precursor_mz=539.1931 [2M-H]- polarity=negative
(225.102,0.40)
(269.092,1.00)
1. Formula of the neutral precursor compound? C15H14N2O3
2. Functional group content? carboxylic acid; amide; benzene ring; pyridine
3. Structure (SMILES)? c1(C(=O)O)cccc(CNC(=O)c2cccc(C)n2)c1
4. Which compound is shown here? 3-{[(6-methylpyridin-2-yl)formamido]methyl}benzoic acid
5. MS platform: Bruker timsTOF Pro 2
6. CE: 40 eV
7. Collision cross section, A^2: 223.2
